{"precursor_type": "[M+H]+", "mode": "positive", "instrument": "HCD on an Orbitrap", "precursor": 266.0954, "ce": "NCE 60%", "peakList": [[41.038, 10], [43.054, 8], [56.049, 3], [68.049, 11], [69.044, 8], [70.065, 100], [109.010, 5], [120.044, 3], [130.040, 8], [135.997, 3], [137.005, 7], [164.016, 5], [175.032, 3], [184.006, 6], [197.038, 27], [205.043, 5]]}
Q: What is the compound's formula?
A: C12H15N3O2S
Q: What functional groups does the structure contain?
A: secondary amine, sulfonamide, benzene ring, pyrrolidine
Q: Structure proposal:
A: CN(C1=NS(=O)(=O)c2ccccc21)C1CCNC1
